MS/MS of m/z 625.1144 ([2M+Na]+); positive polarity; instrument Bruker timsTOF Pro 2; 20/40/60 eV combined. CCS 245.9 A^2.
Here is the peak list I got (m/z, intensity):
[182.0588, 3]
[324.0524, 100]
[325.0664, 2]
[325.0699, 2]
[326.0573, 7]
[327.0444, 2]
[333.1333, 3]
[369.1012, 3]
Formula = C13H11N5O2S
Precursor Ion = C26H22N10NaO4S2+
